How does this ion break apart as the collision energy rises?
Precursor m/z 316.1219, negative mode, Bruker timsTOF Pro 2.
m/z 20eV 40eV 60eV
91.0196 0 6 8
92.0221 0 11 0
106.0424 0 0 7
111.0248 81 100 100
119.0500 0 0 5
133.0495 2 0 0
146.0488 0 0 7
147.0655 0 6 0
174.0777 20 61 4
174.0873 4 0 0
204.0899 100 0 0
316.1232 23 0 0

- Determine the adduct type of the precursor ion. [M-H]-
- Formula: C15H16FN5O2
- Please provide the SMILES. Cc1cc(NCC(O)COc2cccc(F)c2)n2ncnc2n1
